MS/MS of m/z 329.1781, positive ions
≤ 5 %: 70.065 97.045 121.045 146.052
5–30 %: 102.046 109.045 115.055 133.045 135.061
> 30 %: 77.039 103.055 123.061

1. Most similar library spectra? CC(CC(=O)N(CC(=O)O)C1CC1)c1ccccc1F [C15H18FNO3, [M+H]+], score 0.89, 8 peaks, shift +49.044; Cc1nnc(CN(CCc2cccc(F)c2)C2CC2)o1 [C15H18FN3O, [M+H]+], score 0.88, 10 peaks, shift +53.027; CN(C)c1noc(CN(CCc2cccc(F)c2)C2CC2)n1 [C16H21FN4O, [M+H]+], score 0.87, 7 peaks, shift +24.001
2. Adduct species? [M+H]+
3. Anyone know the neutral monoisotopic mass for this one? 328.1699
4. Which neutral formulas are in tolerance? C15H22F2N4O2 (-0.8 ppm), C18H21FN4O (+2.7 ppm), C19H30Cl2 (-5.0 ppm), C13H24N6O2S (+8.2 ppm), C12H26ClFN4O3 (+9.4 ppm); 39 CHNOPSFCl formulas within 10 ppm
5. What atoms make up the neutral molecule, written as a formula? C18H21FN4O
6. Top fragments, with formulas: 133.045 C9H6F+, 123.061 C8H8F+, 109.045 C7H6F+, 103.055 C8H7+, 77.039 C6H5+
7. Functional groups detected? amide; benzene ring; aryl fluoride
8. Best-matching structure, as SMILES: O=C(Cn1cc(C2CC2)nn1)N(CCc1cccc(F)c1)C1CC1
9. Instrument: Bruker timsTOF Pro 2
10. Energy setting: 60 eV
11. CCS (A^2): 174.9
